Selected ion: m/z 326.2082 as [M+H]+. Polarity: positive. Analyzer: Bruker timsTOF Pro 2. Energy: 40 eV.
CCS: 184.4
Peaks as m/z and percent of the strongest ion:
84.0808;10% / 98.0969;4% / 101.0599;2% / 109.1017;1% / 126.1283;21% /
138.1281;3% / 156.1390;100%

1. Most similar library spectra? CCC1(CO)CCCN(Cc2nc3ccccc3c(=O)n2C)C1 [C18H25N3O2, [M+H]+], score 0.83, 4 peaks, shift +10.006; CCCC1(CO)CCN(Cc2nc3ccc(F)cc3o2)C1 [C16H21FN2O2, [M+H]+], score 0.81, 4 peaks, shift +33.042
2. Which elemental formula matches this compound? C16H27N3O4
3. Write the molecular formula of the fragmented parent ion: C16H28N3O4+
4. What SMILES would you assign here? COC1(c2nnc(CN3CC(C)(C)OC(C)(C)C3)o2)CCOC1
